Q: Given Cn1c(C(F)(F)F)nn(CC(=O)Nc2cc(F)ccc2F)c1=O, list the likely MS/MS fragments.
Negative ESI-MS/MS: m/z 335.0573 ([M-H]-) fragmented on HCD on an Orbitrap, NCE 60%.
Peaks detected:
41.9980 : 103
85.0400 : 46
96.0560 : 20
128.0309 : 120
136.0196 : 273
150.9990 : 248
154.0101 : 42
166.0224 : 1000
